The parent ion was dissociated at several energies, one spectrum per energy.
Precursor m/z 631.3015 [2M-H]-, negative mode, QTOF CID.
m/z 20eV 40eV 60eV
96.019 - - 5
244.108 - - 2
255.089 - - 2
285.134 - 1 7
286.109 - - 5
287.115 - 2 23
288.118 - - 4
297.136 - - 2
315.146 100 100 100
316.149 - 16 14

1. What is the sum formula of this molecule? C16H20N4O3
2. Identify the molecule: 3-ethoxy-4-methyl-N-[(2R,3S)-2-(1H-1,2,4-triazol-5-yl)oxolan-3-yl]benzamide
3. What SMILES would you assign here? CCOc1cc(C(=O)NC2CCOC2c2ncn[nH]2)ccc1C
